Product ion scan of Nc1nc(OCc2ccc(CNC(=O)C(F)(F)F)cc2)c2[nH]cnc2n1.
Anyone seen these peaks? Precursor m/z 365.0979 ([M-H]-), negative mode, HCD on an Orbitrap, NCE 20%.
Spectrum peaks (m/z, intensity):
68.9957 7 CF3-
149.0343 100 C5H3N5O-
150.0422 31 C5H4N5O-
214.0484 2 C10H7F3NO-
252.0885 16 C13H10N5O-
295.0940 52 C14H11N6O2-
322.0909 29 C14H11F3N5O-
365.0965 80 C15H12F3N6O2-
